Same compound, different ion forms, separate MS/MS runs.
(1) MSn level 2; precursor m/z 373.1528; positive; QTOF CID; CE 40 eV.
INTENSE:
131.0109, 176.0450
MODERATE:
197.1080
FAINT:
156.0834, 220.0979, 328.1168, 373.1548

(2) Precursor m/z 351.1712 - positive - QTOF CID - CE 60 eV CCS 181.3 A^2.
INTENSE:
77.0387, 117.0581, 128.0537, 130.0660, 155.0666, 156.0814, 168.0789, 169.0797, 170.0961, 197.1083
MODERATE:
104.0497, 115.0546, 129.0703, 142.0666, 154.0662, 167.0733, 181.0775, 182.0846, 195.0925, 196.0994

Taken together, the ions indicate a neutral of 350.1636 from 373.1528 as [M+Na]+, 350.1639 from 351.1712 as [M+H]+.
formula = C21H22N2O3
fragments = from the [M+H]+ precursor, 197.1083 C13H13N2+, 195.0925 C13H11N2+, 182.0846 C12H10N2+, 104.0497 C7H6N+, 77.0387 C6H5+
name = 2-[2-({1-phenyl-1H,4H,5H,6H-cyclopenta[c]pyrazol-3-yl}methoxy)phenoxy]ethan-1-ol
smiles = OCCOc1ccccc1OCc1nn(-c2ccccc2)c2c1CCC2
